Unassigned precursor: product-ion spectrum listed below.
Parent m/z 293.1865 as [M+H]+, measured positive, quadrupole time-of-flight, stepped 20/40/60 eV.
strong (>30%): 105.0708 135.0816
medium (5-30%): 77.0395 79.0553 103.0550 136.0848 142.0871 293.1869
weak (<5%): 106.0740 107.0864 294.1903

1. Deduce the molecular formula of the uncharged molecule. C16H24N2O3
2. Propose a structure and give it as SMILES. COc1cc(C)ccc1CNC(=O)C1(CN)CCOCC1
